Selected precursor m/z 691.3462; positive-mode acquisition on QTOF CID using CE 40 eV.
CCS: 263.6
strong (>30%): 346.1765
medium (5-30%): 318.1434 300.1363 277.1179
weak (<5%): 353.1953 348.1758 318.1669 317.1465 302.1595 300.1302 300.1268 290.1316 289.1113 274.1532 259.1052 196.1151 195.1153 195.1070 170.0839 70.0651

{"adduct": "[2M+H]+", "formula": "C18H23N3O4", "rdbe": "9", "groups": "amide, lactam, carbamate, benzene ring", "smiles": "CCOC(=O)Nc1cccc(NC(=O)C2CC(=O)N(C3CC3)C2)c1C"}
